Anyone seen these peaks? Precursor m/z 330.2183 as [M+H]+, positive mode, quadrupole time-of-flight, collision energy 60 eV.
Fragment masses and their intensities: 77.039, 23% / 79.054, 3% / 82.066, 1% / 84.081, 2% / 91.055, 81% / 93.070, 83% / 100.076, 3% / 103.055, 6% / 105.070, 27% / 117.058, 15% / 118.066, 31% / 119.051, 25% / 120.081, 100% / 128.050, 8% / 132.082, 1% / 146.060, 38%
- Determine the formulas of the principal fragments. 146.060 C9H8NO+; 120.081 C8H10N+; 119.051 C8H7O+; 118.066 C8H8N+; 105.070 C8H9+; 93.070 C7H9+; 91.055 C7H7+; 77.039 C6H5+
- Interpret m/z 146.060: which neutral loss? C10H20N2O
- Which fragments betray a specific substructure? 91.055 = benzyl/tropylium, 77.039 = phenyl
- Molecular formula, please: C19H27N3O2
- Notes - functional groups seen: alcohol, tertiary amine, urea, benzene ring, pyrrolidine
- Can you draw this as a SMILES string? O=C(NCc1ccccc1CN1CCCC1CO)NC1CC=CC1
